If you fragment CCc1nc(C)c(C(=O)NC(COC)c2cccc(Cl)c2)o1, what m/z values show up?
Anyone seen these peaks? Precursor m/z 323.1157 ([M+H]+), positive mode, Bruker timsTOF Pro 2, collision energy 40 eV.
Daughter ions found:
M/Z          int          annotation
97.053       29           C5H7NO+
110.061      7            C6H8NO+
111.069      16           C6H9NO+
112.076      100          C6H10NO+
137.016      6            C8H6Cl+
138.056      8            C7H8NO2+
140.027      10           C7H7ClN+
154.042      4            C8H9ClN+
155.082      42           C7H11N2O2+
169.042      7            C9H10ClO+
235.076      6
323.116      10           C16H20ClN2O3+
Ion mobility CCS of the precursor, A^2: 184.7
